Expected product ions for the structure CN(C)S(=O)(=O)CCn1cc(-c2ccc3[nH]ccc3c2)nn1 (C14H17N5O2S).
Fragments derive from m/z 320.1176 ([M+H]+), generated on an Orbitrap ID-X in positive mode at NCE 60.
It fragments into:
{(44.0494 0.319); (58.0649 0.401); (72.0805 1.000); (108.0112 0.670); (129.0572 0.187); (130.0650 0.218); (155.0603 0.616); (156.0681 0.232)}
